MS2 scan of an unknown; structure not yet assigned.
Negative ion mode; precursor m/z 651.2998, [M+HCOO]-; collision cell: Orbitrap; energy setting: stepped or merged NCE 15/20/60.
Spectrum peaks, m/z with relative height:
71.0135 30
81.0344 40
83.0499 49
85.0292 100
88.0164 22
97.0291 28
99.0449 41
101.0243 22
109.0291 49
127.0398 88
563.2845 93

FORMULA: C32H46O11
SMILES: COC1C(O)C(C)OC(OC2C=C3C(OC(C)=O)CC4(O)C(CCC5(C)C(C6=CC(=O)OC6)CCC54O)C3(C)CC2)C1O
